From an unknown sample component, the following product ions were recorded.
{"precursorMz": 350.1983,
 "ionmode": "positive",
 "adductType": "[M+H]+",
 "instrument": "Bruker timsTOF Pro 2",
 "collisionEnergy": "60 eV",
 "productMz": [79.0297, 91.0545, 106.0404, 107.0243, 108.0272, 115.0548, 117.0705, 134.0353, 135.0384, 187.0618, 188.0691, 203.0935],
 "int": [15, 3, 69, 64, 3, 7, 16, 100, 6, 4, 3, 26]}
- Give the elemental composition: C20H23N5O
- Molecular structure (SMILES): CC(C)c1nnc2ccc(NC(=O)N(C)C3CCc4ccccc43)cn12
